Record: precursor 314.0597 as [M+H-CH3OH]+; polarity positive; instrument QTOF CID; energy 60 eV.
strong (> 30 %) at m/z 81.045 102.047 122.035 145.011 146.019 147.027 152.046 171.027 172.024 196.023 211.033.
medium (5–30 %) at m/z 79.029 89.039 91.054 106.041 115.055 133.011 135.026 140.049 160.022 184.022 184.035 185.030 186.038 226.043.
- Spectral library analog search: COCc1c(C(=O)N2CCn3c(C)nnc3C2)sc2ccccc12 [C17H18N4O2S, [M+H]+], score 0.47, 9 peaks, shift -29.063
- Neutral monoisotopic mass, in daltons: 345.0783
- Formula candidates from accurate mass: C16H15N3O4S (+0.9 ppm), C9H12F5N7S (-2.5 ppm), C9H9F6N7O (+3.9 ppm), C10H20ClN3O6S (+7.3 ppm); 91 CHNOPSFCl formulas within 10 ppm
- MolecularFormula: C16H15N3O4S
- Can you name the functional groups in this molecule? carboxylic acid, amide, methoxy, benzene ring, thiophene, pyrazole
- Best-matching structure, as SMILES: COCc1c(C(=O)Nc2ccn(CC(=O)O)n2)sc2ccccc12
